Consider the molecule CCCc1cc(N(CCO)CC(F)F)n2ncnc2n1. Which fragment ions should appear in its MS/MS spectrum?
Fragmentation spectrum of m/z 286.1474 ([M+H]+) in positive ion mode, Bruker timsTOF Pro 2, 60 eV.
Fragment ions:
strong (>30%): 95.0355 109.0512 137.0829 161.0703 162.0777
medium (5-30%): 85.0511 97.0512 121.0510 122.0593 131.0425 135.0672 148.0625 148.0744 173.0700 190.1092 213.0832
